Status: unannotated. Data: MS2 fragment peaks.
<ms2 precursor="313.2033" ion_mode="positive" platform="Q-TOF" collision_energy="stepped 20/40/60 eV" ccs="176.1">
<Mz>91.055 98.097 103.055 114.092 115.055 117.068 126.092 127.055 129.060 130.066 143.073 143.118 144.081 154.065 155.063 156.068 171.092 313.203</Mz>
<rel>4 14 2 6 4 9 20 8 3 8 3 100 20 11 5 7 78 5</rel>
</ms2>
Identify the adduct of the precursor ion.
[M+H]+
Looking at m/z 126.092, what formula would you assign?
C7H12NO+
Which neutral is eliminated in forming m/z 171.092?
C7H14N2O
Anyone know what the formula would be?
C18H24N4O
Hydrogen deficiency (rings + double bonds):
9
Groups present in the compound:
amide; tertiary amine; benzene ring; piperidine; pyrazole
What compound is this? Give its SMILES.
Cc1ccc(-c2n[nH]cc2CN2CC(C(N)=O)CCC2C)cc1
